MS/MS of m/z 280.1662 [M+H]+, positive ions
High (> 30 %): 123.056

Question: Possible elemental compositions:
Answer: C14H21N3O3 (+2.3 ppm), C12H26NO4P (-3.7 ppm), C9H22ClN7O (+5.3 ppm), C14H24ClF2N (+8.6 ppm); 11 CHNOPSFCl formulas within 10 ppm
Question: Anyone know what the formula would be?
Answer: C14H21N3O3
Question: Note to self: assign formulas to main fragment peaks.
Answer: 123.056 C6H7N2O+
Question: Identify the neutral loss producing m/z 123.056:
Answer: C8H15NO2
Question: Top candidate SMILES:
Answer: C1CCC(CCC(=O)O)N(C(=O)c2cc(C)n(C)n2)C1
Question: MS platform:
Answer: Bruker timsTOF Pro 2
Question: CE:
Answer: 60 eV
Question: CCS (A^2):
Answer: 161.7
